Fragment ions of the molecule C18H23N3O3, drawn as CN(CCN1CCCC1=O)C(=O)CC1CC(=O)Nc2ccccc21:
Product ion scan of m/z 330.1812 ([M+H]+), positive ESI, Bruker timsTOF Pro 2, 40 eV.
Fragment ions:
strong (>30%): 112.0761 [C6H10NO+] 146.0605 [C9H8NO+]
medium (5-30%): 100.0761 [C5H10NO+] 125.1078 [C7H13N2+] 128.0499 [C9H6N+] 143.1183 [C7H15N2O+]
weak (<5%): 84.0814 [C5H10N+]
CCS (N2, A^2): 171.8
